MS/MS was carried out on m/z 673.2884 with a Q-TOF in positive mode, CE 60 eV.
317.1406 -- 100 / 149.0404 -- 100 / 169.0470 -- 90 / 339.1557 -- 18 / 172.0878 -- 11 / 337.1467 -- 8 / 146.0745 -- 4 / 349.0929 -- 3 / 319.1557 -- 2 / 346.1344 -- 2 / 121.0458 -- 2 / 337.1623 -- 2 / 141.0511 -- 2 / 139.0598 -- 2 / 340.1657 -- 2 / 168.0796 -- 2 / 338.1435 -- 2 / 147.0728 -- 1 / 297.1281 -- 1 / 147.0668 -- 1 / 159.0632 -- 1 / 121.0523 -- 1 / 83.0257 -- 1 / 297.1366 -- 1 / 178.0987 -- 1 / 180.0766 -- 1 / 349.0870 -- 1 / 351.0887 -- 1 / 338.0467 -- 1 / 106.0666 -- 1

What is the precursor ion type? [2M+H]+. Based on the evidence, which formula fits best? C16H18F2N4O2. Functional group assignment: amide; benzene ring; piperidine. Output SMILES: [nH]1[nH]c(=O)nc1C1CCCN(C(=O)c2ccc(C(C)(F)F)cc2)C1.
